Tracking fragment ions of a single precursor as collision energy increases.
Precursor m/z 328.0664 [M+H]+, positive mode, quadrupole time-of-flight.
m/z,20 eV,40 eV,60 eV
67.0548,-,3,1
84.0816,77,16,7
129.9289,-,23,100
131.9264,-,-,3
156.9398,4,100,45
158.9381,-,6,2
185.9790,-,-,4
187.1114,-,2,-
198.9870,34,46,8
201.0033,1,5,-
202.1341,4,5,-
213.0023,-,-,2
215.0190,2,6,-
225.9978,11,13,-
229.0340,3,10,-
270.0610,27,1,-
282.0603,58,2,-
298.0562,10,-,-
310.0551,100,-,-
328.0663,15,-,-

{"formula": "C13H18BrN3O2", "smiles": "c1(C(=O)NC2(CCO)CC2)nc(C(C)C)ncc1Br"}
